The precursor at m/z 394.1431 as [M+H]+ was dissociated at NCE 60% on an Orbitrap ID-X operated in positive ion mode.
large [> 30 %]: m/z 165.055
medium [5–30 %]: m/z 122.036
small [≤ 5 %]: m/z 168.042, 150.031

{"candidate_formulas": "C18H23N3O5S (0.0 ppm), C21H20ClN5O (+0.5 ppm), C18H20F5NO3 (-1.3 ppm); 69 CHNOPSFCl formulas within 5 ppm", "formula": "C18H23N3O5S", "fragments": "165.055 C9H9O3+", "smiles": "COc1cccc(C(=O)Nc2c3c(nn2C(C)(C)C)CS(=O)(=O)C3)c1OC"}
